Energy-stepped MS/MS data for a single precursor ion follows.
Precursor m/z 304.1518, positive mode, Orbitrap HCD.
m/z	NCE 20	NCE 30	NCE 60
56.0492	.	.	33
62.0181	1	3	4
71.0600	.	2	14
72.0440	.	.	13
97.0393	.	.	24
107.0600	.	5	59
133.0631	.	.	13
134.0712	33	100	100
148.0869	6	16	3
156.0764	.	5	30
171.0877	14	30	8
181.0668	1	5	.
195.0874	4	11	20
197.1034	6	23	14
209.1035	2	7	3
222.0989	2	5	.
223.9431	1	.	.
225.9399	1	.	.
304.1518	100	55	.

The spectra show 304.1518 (C13H18N7O2+) as the strongest signal at low energy, with 134.0712 (C7H8N3+) taking its place at high energy.
1. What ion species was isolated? [M+H]+
2. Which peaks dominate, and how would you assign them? 197.1034 C8H13N4O2+, 195.0874 C8H11N4O2+, 171.0877 C6H11N4O2+, 148.0869 C8H10N3+, 134.0712 C7H8N3+, 133.0631 C7H7N3+, 107.0600 C6H7N2+, 56.0492 C3H6N+
3. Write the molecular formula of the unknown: C13H17N7O2
4. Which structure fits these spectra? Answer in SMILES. COc1nc(OC)nc(N(C)C2CN(c3cnccn3)C2)n1
